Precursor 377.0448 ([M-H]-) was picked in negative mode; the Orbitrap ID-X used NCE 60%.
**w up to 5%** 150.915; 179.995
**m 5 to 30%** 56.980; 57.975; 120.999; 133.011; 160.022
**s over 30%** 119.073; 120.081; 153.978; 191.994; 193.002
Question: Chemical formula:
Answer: C17H18N2O2S3
Question: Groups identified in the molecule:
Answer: aniline nitrogen; sulfonamide; benzene ring; thiophene; thiazole
Question: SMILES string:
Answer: Cc1cc(C)cc(NS(=O)(=O)c2cc(-c3nc(C)cs3)sc2C)c1
